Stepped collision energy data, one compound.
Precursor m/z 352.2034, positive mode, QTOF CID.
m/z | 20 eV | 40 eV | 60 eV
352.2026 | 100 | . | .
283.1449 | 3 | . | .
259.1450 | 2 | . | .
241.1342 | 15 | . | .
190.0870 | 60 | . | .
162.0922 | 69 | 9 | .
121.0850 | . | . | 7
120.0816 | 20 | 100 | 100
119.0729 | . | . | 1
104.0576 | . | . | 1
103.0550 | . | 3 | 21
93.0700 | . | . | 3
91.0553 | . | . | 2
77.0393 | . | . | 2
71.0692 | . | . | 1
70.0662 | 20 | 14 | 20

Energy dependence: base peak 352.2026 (C21H26N3O2+) at low CE -> 120.0816 (C8H10N+) at high CE.
{"adduct": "[M+H]+", "fragments": "241.1342 C15H17N2O+; 190.0870 C11H12NO2+; 162.0922 C10H12NO+; 120.0816 C8H10N+; 103.0550 C8H7+; 70.0662 C4H8N+", "formula": "C21H25N3O2", "smiles": "O=C(CC1CCCN1)NC(Cc1ccccc1)C(=O)Nc1ccccc1"}
